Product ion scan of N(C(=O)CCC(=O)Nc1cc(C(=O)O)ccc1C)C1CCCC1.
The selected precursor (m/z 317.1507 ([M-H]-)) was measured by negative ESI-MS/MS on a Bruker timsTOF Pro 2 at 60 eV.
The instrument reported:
82.0657 [57](C5H8N-) 106.0658 [1000](C7H8N-) 116.0490 [51](C8H6N-) 138.0922 [322](C8H12NO-) 150.0568 [43](C8H8NO2-)
